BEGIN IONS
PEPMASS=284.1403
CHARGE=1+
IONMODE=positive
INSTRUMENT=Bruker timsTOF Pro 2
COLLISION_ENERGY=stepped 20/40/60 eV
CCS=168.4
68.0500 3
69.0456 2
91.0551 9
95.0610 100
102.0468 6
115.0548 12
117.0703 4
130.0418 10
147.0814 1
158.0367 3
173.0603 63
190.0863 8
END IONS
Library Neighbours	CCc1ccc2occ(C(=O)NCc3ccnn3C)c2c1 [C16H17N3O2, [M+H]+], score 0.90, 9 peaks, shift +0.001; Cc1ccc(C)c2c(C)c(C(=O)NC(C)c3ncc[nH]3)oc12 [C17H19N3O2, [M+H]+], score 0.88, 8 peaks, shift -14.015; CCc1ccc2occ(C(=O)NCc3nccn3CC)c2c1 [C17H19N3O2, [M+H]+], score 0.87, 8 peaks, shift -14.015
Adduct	[M+H]+
Candidate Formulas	C16H17N3O2 (+3.3 ppm), C11H18ClN7 (+6.4 ppm), C11H17F4N3O (+7.9 ppm); 20 CHNOPSFCl formulas within 10 ppm
Formula	C16H17N3O2
Fragments	173.0603 C11H9O2+; 115.0548 C9H7+; 95.0610 C5H7N2+
Diagnostic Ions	91.0551 = benzyl/tropylium
Smiles	CCc1ccc2occ(C(=O)NC(C)c3cc[nH]n3)c2c1
